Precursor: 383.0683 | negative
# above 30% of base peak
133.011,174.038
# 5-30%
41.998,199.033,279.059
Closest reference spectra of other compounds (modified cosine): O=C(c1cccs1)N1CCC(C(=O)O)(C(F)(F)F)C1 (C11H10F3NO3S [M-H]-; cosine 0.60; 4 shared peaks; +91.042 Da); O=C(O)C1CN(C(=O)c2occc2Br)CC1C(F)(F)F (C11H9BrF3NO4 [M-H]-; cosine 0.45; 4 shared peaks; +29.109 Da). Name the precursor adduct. [M-H]-. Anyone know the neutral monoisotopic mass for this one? 384.0755. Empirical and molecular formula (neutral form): C17H15F3N2O3S. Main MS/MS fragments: 199.033 C11H7N2S-, 174.038 C7H6F2NO2-, 133.011 C5H3F2O2-. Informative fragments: 41.998 = cyanate. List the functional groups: carboxylic acid, amide, benzene ring, pyrrolidine, thiazole, trifluoromethyl. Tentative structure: C1C(C(=O)O)C(C(F)(F)F)CN1C(=O)c1sc(C)nc1-c1ccccc1. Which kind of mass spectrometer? Orbitrap ID-X. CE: NCE 30.
